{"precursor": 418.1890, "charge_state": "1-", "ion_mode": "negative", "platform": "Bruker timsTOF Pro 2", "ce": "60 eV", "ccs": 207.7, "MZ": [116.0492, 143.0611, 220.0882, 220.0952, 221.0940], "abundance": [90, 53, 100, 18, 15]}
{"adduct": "[M+HCOO]-", "candidate_formulas": "C22H23N5O (+1.4 ppm), C18H28FNO6 (+2.0 ppm), C21H28ClN3O (-3.5 ppm); 52 CHNOPSFCl formulas within 10 ppm", "formula": "C22H23N5O", "precursor_ion": "C23H24N5O3-", "rdbe": "14", "smiles": "O=C(NC1CN2CCC1CC2)c1cn(-c2ccccc2)nc1-c1cccnc1"}
